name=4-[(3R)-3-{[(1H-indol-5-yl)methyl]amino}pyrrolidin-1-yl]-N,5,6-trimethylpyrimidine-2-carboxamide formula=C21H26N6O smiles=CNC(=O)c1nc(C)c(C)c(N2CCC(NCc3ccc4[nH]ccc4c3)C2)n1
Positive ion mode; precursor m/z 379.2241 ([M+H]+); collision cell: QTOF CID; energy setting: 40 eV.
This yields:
+++ (30-100%): [130.0661 250.1669]
++ (5-30%): [163.0988 191.1301 205.1093 232.1569 233.1419]
+ (0-5%): [174.1036 222.1356]
CCS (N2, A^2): 196.6
